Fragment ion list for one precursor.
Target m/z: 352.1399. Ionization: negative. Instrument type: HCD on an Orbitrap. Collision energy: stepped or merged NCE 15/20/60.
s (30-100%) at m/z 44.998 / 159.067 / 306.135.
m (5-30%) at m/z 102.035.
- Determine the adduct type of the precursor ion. [M+HCOO]-
- Neutral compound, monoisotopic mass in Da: 307.1433
- What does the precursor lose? CH2O2 (formic acid from the adduct) to 306.135
- So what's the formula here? C17H17N5O
- Which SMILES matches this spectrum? CC(NC(=O)Cn1nnc(-c2ccccc2)n1)c1ccccc1
- Best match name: N-(1-phenylethyl)-2-(5-phenyl-2H-tetraazol-2-yl)acetamide
